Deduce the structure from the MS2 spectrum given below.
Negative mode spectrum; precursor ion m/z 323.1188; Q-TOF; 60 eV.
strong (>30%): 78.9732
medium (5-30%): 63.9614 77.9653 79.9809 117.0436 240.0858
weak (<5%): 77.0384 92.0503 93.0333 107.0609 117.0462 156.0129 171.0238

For [M-H]- the neutral molecule weighs 323.1188 + 1.0073 = 324.1261.
Mass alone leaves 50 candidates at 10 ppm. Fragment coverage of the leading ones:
C14H20N4O3S +1.4 ppm, 95%
C11H21FN4O4S -2.1 ppm, 98%
C12H25N2O4PS -3.7 ppm, 98%
C13H25ClN2O3S -4.2 ppm, 98%
C9H20F4N4O2S +5.5 ppm, 91%
Candidate C14H20N4O3S preferred (+1.4 ppm, RDBE 7); candidates such as C11H21FN4O4S achieve the same coverage only with more heteroatom kinds.
Assign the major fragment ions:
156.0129 C6H6NO2S-, loss of C8H13N3O
79.9809 H2NO2S-, loss of C14H17N3O
78.9732 HNO2S-, loss of C14H18N3O
77.9653 NO2S-, loss of C14H19N3O
63.9614 O2S-, loss of C14H19N4O
This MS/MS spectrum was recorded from NS(=O)(=O)c1ccccc1N1CCN(C(=O)NC2CC2)CC1, which has the formula C14H20N4O3S.
